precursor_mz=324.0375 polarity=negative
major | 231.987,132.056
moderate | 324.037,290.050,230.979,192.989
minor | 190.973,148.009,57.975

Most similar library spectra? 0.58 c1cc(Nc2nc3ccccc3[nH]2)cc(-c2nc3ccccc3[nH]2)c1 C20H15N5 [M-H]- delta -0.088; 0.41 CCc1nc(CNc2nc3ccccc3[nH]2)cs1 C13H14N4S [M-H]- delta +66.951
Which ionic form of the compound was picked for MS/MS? [M-H]-
Exact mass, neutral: 325.0456
Which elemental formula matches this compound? C15H11N5S2
Write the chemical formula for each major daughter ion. 231.987 C9H4N4S2-, 230.979 C9H3N4S2-
Rings/DBs: 13
Which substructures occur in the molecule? benzene ring; pyridine; thiazole
Connectivity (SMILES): Cc1ccncc1Nc1nc(-c2ccc3nsnc3c2)cs1
Instrument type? Orbitrap ID-X
Energy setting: NCE 45
